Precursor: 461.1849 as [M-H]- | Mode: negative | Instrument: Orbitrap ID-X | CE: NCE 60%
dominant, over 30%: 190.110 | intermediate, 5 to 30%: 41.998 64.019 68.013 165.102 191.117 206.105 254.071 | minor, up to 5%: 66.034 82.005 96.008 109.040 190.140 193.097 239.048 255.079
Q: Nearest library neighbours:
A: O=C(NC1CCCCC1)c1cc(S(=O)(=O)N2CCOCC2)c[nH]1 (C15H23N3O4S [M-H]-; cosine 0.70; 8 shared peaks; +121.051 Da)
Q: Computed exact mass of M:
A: 462.1937
Q: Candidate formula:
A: C22H30N4O5S
Q: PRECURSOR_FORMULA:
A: C22H29N4O5S-
Q: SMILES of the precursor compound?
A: C1CCN(S(=O)(=O)c2c[nH]c(C(=O)N3CCCCCC3)c2)CC1C(=O)NCc1ccco1
Q: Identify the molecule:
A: 1-{[5-(AZEPANE-1-CARBONYL)-1H-PYRROL-3-YL]SULFONYL}-N-[(FURAN-2-YL)METHYL]PIPERIDINE-3-CARBOXAMIDE
